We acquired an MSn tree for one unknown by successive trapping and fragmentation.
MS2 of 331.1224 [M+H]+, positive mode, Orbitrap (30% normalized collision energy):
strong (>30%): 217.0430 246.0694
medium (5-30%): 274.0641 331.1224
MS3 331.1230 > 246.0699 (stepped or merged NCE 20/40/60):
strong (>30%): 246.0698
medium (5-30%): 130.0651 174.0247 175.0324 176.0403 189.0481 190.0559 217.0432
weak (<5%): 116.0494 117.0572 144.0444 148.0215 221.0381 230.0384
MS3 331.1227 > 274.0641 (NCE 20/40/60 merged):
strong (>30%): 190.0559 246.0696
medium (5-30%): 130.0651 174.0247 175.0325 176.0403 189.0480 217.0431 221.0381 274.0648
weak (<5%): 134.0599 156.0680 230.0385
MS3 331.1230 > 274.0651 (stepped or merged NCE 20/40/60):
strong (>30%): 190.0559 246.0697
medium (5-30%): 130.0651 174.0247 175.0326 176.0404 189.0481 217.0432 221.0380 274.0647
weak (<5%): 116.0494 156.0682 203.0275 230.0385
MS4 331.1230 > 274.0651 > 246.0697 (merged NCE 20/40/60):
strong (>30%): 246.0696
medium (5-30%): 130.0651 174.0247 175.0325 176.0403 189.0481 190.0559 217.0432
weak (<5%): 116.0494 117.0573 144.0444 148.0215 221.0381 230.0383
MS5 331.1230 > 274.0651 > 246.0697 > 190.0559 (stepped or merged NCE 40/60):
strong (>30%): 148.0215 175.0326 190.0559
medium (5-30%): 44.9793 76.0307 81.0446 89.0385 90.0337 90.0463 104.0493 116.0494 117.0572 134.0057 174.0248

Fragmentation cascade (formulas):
C16H19N4O2S+ -(C4H7NO)-> C12H12N3OS+
C16H19N4O2S+ -(C3H7N)-> C13H12N3O2S+ -(CO)-> C12H12N3OS+ -(C2H2NO)-> C10H10N2S+
Formula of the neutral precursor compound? C16H18N4O2S
Q: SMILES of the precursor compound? C=CCNC(=O)CNC(=O)c1cccc(-n2ccnc2SC)c1
